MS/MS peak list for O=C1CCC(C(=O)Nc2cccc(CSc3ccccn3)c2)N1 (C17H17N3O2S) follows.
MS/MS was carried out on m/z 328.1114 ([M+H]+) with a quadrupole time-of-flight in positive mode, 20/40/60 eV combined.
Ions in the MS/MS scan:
**s, >30%** 144.0820, 161.1086, 189.1031, 328.1122
**m, 5-30%** 91.0546, 106.0672, 108.0827, 120.0810, 133.0755, 172.0771, 217.0808, 217.0979
**w, <5%** 93.0573, 107.0734, 112.0229, 117.0710, 127.0559, 132.0818, 143.0736, 147.0930
